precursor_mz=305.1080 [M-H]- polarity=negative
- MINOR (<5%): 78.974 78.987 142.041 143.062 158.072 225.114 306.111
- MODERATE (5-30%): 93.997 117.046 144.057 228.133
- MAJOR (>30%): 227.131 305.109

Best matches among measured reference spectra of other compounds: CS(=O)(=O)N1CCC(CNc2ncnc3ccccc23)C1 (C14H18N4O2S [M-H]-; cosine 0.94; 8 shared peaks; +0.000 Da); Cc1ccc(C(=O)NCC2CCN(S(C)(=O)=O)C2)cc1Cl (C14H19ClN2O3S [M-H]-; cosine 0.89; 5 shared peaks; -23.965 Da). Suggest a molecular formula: C14H18N4O2S. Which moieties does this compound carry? sulfonamide, benzene ring, piperidine, pyrimidine. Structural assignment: CS(=O)(=O)N1CCCC(Nc2ncnc3ccccc23)C1. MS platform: Bruker timsTOF Pro 2. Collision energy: stepped 20/40/60 eV. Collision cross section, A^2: 168.9.
